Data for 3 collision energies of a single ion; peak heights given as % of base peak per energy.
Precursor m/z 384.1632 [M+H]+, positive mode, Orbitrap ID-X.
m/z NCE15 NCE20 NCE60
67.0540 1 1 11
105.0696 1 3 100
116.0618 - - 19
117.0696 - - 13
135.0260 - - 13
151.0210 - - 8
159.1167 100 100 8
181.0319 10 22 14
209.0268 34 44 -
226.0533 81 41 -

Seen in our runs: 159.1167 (C12H15+) tops the low-energy scan, 105.0696 (C8H9+) tops the high-energy scan.
fragments	226.0533 C10H12NO3S+, 209.0268 C10H9O3S+, 181.0319 C9H9O2S+, 159.1167 C12H15+, 135.0260 C8H7S+, 117.0696 C9H9+, 116.0618 C9H8+, 105.0696 C8H9+
formula	C22H25NO3S
smiles	Cc1cccc(C2(NC(=O)C3CCS(=O)(=O)c4ccccc43)CCCC2)c1
